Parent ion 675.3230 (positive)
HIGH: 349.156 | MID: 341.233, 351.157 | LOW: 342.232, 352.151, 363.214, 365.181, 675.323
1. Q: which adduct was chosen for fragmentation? [2M+Na]+
2. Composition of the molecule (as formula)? C16H26N2O3S
3. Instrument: Bruker timsTOF Pro 2
4. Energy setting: 20 eV
5. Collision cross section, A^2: 258.9
